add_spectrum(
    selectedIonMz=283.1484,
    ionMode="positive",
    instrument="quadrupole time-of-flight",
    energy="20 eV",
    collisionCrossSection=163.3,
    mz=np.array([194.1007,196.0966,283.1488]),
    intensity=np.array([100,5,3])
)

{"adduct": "[M+H]+", "neutral_mass": "282.1402", "candidate_formulas": "C11H23FN2O3S (-0.8 ppm), C9H17F3N6O (-1.7 ppm), C12H27O3PS (-2.6 ppm), C14H22N2O2S (+3.3 ppm), C11H20F2N2O4 (+7.1 ppm); 22 CHNOPSFCl formulas within 10 ppm", "formula": "C14H22N2O2S", "fragments": "194.1007 C11H16NS+", "rdbe": "5", "groups": "amide; methoxy; thiazole", "smiles": "COCC(=O)NC1(c2nc(C)cs2)CCCCCC1"}
